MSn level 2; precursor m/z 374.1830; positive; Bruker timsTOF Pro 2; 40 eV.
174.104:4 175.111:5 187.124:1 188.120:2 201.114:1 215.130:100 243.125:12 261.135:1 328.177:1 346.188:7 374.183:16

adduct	[M+H]+
formula	C18H23N5O4
smiles	Cc1cc(C)nc(-n2nc(C)c(CC(=O)N3CCOC(C(=O)O)C3)c2C)n1
